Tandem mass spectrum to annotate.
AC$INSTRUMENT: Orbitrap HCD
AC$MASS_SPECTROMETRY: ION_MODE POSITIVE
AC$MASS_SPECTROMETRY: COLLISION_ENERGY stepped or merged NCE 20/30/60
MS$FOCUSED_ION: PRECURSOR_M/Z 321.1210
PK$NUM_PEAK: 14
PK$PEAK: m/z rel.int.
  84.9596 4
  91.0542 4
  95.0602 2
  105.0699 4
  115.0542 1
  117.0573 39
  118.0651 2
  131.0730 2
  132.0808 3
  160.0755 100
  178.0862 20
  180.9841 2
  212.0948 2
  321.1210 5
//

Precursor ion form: [M+H]+
Give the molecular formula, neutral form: C17H15F3N2O
Top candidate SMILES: CC1(C)Nc2ccccc2C(=O)N1c1cccc(C(F)(F)F)c1
Give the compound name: 2,2-Dimethyl-3-[3-(trifluoromethyl)phenyl]-2,3-dihydro-4(1H)-quinazolinone
